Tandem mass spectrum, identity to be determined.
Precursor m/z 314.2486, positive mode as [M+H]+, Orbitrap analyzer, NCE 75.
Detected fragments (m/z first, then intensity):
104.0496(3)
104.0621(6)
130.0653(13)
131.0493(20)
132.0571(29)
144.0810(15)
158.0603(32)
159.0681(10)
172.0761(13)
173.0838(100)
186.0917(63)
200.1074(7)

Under [M+H]+, neutral M equals 314.2486 - 1.0073 = 313.2413 Da.
3 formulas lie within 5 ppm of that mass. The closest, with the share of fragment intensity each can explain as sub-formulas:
C18H32FNO2 -1.2 ppm, 0%
C21H31NO +2.4 ppm, 100%
C11H29F2N7O +3.7 ppm, 2%
Consensus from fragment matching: C21H31NO (+2.4 ppm error, RDBE 7).
The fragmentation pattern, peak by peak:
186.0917 C12H12NO+, loss of C9H20
173.0838 C11H11NO+, loss of C10H21
172.0761 C11H10NO+, loss of C10H22
158.0603 C10H8NO+, loss of C11H24
144.0810 C10H10N+, loss of C11H22O
Here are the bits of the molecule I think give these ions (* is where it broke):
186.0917 *CCc1cc(=O)c2ccccc2n1C
173.0838 *Cc1cc(=O)c2ccccc2n1C
172.0761 *Cc1cc(=O)c2ccccc2n1C
158.0603 *c1cc(=O)c2ccccc2n1C
Which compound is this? 1-Methyl-2-undecylquinolin-4(1H)-one, C21H31NO, SMILES CCCCCCCCCCCc1cc(=O)c2ccccc2n1C.
